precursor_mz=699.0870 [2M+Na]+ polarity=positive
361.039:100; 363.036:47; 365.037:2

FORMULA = C15H15ClN2O3S
PRECURSOR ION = C30H30Cl2N4NaO6S2+
INSTRUMENT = Bruker timsTOF Pro 2
COLLISION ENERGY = 20 eV
CCS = 247.1
